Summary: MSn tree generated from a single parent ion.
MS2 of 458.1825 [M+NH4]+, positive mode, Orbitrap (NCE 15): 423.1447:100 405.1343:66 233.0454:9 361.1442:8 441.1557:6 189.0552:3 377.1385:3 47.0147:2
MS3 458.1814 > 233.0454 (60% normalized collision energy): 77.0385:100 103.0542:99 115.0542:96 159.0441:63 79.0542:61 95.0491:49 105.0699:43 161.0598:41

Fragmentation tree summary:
C24H28NO8+ -(C12H19NO3)-> C12H9O5+
Q: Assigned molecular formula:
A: C24H24O8
Q: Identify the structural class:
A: Phenylpropanoids and polyketides > Depsides and depsidones
Q: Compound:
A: Auranticin A
Q: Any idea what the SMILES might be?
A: CC=C(C)c1cc(OC)c(C)c2c1Oc1c(CO)c(O)cc(C(C)=CC(=O)O)c1C(=O)O2
